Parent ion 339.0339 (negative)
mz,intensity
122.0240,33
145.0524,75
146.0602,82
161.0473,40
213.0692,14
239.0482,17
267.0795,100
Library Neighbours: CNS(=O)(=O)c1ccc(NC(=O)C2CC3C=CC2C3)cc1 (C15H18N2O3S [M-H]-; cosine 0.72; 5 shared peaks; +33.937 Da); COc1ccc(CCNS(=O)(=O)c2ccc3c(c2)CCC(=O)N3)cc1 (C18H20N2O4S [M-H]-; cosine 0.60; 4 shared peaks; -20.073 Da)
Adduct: [M+Cl]-
Neutral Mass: 304.0648
Formula: C12H17ClN2O3S
Smiles: CC(C)NS(=O)(=O)c1ccc(NC(=O)C(C)Cl)cc1
Instrument: Orbitrap ID-X
Collision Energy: NCE 60%
